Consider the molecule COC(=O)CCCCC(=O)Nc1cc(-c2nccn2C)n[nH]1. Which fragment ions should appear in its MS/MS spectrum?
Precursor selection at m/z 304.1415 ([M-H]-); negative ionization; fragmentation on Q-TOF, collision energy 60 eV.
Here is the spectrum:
Strong, > 30 %: 107.0366; 118.0412; 147.0553; 162.0791
Medium, 5–30 %: 81.0458; 91.0302; 133.0161; 173.0350; 188.0579
Weak, ≤ 5 %: 92.0256; 92.0381; 106.0405; 161.0716; 210.0670
Collision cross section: 180.6
